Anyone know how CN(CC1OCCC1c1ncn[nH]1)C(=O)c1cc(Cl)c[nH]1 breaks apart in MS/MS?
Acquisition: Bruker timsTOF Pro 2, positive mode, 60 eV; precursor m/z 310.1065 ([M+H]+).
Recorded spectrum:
[110.072,100%] <C5H8N3+>,
[152.083,87%] <C7H10N3O+>,
[122.072,39%] <C6H8N3+>,
[124.087,33%] <C6H10N3+>,
[127.991,30%] <C5H3ClNO+>,
[82.040,28%] <C3H4N3+>,
[108.056,25%] <C5H6N3+>,
[99.995,22%] <C4H3ClN+>,
[96.056,19%] <C4H6N3+>,
[109.064,17%],
[95.060,13%] <C5H7N2+>,
[83.049,13%] <C5H7O+>,
[78.034,12%] <C5H4N+>,
[134.073,9%],
[72.984,7%],
[124.050,6%] <C5H6N3O+>,
[107.048,5%],
[111.070,4%] <C6H9NO+>
Collision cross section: 171.8
